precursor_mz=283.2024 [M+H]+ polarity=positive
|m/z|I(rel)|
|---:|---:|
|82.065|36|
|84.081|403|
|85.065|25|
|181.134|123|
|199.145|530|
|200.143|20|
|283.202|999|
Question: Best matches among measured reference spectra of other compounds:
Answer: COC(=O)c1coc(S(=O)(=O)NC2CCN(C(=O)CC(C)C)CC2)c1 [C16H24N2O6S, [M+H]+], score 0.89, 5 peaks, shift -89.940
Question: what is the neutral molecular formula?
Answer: C15H26N2O3
Question: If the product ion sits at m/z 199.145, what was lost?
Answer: C5H8O
Question: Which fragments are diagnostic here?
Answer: 84.081 = tetrahydropyridinium (piperidine type)
Question: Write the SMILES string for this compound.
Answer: CC(C)(C)C(=O)N1CCC(NC(=O)C2CCOC2)CC1
Question: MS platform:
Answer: Bruker timsTOF Pro 2
Question: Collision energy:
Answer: 20 eV
Question: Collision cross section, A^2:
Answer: 166.7
